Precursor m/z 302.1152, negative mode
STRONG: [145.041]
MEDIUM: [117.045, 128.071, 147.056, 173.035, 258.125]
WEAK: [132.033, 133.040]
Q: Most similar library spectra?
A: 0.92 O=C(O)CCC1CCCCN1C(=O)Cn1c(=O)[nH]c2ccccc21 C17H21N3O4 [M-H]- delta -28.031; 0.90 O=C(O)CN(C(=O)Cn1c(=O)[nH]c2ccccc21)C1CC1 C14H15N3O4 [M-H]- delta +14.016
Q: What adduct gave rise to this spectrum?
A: [M-H]-
Q: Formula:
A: C15H17N3O4
Q: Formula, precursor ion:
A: C15H16N3O4-
Q: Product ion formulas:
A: 258.125 C14H16N3O2-, 173.035 C9H5N2O2-, 147.056 C8H7N2O-, 145.041 C8H5N2O-, 133.040 C7H5N2O-, 132.033 C7H4N2O-, 128.071 C6H10NO2-, 117.045 C7H5N2-
Q: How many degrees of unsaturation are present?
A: 9
Q: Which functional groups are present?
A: carboxylic acid; amide; benzene ring; piperidine; imidazole
Q: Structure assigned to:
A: 1-[2-(2-oxo-2,3-dihydro-1H-1,3-benzodiazol-1-yl)acetyl]piperidine-3-carboxylic acid
Q: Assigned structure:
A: O=C(O)C1CCCN(C(=O)Cn2c(=O)[nH]c3ccccc32)C1
Q: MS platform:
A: Bruker timsTOF Pro 2
Q: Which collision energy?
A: 40 eV
Q: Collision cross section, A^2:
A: 162.9
